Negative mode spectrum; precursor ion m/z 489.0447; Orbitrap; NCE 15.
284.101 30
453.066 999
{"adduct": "[M+Cl]-", "formula": "C20H19BrN6O2", "fragments": "453.066 C20H18BrN6O2-", "class": "Purines and purine derivatives", "smiles": "Cn1c(=O)c2c(nc(NCc3cccnc3)n2Cc2cccc(Br)c2)n(C)c1=O"}
